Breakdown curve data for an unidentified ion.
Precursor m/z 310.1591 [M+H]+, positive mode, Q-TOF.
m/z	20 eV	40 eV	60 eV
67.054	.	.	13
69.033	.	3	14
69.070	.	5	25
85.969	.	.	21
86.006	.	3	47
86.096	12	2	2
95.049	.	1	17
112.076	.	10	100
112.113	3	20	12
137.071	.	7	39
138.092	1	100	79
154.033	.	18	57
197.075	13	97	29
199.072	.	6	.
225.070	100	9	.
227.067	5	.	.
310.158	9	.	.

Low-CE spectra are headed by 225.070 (C10H13N2O2S+); high-CE spectra are headed by 112.076 (C6H10NO+).
- Peak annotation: 225.070 C10H13N2O2S+, 197.075 C9H13N2OS+, 154.033 C7H8NOS+, 138.092 C8H12NO+, 137.071 C7H9N2O+, 112.113 C7H14N+, 112.076 C6H10NO+, 95.049 C6H7O+
- Formula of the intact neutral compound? C15H23N3O2S
- Structural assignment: CCCc1cc(O)nc(SC(C)C(=O)NC2CCCC2)n1
- Name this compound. N-cyclopentyl-2-[(4-hydroxy-6-propylpyrimidin-2-yl)sulfanyl]propanamide
